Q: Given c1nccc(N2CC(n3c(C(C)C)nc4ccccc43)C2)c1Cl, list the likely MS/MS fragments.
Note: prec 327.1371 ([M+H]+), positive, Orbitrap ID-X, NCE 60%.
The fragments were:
high, >30%: 139.006 [C6H4ClN2+], 111.995 [C5H3ClN+] | mid, 5-30%: 141.021 [C6H6ClN2+], 167.037 [C8H8ClN2+], 131.060 [C8H7N2+], 187.123 [C12H15N2+] | low, <5%: 84.984, 173.108 [C11H13N2+], 132.068 [C8H8N2+], 166.029 [C8H7ClN2+], 149.071, 104.049 [C7H6N+]
